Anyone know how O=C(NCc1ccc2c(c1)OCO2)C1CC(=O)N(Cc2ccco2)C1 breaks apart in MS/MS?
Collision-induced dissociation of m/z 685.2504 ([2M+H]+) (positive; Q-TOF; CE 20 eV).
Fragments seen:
strong (>30%): 343.1294
medium (5-30%): 275.1036 215.0710
weak (<5%): 135.0445 81.0341
Ion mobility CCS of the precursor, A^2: 249.1
